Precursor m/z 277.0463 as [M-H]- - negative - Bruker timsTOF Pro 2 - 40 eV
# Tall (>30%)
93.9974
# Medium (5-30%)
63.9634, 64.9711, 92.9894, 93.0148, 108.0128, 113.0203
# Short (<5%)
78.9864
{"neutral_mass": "278.0537", "precursor_ion": "C10H11F2N2O3S-", "formula": "C10H12F2N2O3S", "rdbe": "5", "smiles": "CNS(=O)(=O)CCNC(=O)c1cc(F)ccc1F"}
